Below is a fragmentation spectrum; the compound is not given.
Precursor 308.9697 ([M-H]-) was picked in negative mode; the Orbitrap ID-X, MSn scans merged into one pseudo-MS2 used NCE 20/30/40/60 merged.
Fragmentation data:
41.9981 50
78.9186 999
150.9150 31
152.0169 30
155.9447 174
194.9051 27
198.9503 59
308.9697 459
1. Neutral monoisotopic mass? 309.9775
2. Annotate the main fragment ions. 198.9503 C6H4BrN2O-, 155.9447 C5H3BrN-, 78.9186 Br-
3. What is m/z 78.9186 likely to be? Br-
4. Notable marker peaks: 78.9186 = bromide, 41.9981 = cyanate
5. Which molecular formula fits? C12H11BrN2OS
6. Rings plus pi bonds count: 8
7. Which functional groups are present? amide; pyridine; thiophene; aryl bromide
8. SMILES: O=C(NCCc1cccs1)c1cncc(Br)c1
